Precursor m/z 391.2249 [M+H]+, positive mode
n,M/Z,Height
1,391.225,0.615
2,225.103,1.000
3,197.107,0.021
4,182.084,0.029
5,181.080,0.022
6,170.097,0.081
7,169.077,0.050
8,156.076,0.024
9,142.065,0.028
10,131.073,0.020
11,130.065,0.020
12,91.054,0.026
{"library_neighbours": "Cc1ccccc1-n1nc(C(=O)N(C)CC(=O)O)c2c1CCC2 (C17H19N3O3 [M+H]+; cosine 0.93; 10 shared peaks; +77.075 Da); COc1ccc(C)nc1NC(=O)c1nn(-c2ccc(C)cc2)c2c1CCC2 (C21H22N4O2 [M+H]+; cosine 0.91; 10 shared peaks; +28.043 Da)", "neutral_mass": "390.2168", "formula": "C22H26N6O", "fragments": "225.103 C14H13N2O+, 169.077 C11H9N2+", "smiles": "Cc1nc(C2CCCN(C(=O)c3nn(-c4ccccc4C)c4c3CCC4)C2)n[nH]1", "instrument": "Bruker timsTOF Pro 2", "collision_energy": "20/40/60 eV combined", "ccs": "195.7"}
